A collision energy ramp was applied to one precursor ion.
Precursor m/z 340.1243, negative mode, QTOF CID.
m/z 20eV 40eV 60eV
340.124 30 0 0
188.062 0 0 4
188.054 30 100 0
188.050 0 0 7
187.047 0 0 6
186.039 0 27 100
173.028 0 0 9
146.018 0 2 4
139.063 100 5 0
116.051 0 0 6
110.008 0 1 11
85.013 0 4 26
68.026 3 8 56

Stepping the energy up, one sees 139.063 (C5H7N4O-) lose its lead to 186.039 (C11H8NS-).
Note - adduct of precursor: [M-H]-
Determine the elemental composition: C17H19N5OS
Structure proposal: Cc1sc(CCNC(=O)C(C)n2cncn2)nc1-c1ccccc1
Putative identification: N-[2-(5-methyl-4-phenyl-1,3-thiazol-2-yl)ethyl]-2-(1H-1,2,4-triazol-1-yl)propanamide
